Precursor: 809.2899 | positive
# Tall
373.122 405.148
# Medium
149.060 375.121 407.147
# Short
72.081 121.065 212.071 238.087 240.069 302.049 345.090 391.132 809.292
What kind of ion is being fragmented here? [2M+H]+. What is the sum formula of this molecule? C20H24N2O5S. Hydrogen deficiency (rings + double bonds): 10. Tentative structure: CCN(CC)S(=O)(=O)c1cccc(C(=O)NCc2ccc(C(=O)OC)cc2)c1. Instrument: Bruker timsTOF Pro 2. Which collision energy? stepped 20/40/60 eV. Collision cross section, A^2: 263.5.
